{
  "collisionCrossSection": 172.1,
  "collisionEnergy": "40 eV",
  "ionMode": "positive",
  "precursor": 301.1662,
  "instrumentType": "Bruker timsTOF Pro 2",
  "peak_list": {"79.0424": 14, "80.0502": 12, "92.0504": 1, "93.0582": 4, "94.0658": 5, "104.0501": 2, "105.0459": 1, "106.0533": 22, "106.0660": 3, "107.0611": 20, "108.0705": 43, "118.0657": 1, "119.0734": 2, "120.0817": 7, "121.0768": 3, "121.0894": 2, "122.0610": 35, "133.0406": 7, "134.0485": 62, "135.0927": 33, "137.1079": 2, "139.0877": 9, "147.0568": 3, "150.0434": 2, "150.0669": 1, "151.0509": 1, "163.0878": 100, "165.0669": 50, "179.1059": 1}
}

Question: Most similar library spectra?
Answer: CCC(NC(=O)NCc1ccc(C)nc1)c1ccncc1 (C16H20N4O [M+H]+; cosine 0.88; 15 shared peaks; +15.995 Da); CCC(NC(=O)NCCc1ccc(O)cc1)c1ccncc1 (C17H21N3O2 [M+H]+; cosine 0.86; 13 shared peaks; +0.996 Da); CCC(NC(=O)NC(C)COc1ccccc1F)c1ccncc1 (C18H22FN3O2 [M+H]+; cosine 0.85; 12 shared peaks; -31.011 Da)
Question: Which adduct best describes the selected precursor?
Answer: [M+H]+
Question: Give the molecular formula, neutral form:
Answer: C16H20N4O2
Question: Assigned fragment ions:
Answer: 165.0669 C8H9N2O2+, 163.0878 C9H11N2O+, 135.0927 C8H11N2+, 134.0485 C7H6N2O+, 122.0610 C7H8NO+, 108.0705 C6H8N2+, 107.0611 C6H7N2+, 106.0533 C6H6N2+
Question: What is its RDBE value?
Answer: 9
Question: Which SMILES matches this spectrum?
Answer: CCC(NC(=O)NCc1ccc(OC)nc1)c1ccncc1
